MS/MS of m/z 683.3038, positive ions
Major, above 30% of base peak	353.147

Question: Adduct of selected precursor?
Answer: [2M+Na]+
Question: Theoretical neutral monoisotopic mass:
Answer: 330.1580
Question: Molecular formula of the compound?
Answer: C18H22N2O4
Question: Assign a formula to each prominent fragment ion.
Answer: 353.147 C18H22N2NaO4+
Question: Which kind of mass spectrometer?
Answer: Bruker timsTOF Pro 2
Question: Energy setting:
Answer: 20 eV
Question: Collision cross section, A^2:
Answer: 244.3
